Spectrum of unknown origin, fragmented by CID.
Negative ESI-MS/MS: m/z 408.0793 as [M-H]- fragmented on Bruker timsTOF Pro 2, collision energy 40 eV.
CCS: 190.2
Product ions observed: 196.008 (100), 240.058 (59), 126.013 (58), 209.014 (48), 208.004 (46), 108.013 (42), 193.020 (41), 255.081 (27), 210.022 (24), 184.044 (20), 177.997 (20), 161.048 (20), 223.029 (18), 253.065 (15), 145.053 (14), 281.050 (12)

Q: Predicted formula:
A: C18H20ClN3O4S
Q: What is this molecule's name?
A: N-(4-chlorophenyl)-2-{1-[3-(dimethylsulfamoyl)phenyl]-N-methylformamido}acetamide
Q: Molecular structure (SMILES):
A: CN(CC(=O)Nc1ccc(Cl)cc1)C(=O)c1cccc(S(=O)(=O)N(C)C)c1
